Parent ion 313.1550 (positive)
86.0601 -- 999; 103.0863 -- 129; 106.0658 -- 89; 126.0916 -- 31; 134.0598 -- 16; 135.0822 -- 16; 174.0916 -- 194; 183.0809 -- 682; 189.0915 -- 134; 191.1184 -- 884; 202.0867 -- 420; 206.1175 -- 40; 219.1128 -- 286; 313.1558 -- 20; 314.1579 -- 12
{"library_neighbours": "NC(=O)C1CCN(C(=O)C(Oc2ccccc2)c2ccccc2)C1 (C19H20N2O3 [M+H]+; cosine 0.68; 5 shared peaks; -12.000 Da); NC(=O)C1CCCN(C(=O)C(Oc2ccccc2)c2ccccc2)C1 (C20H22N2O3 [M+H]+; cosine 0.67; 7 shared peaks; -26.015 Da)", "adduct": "[M+H]+", "formula": "C18H20N2O3", "fragments": "191.1184 C11H15N2O+; 183.0809 C13H11O+; 86.0601 C4H8NO+", "smiles": "NC(=O)CCCNC(=O)C(Oc1ccccc1)c1ccccc1", "instrument": "Bruker timsTOF Pro 2", "collision_energy": "20 eV", "ccs": "176.9"}
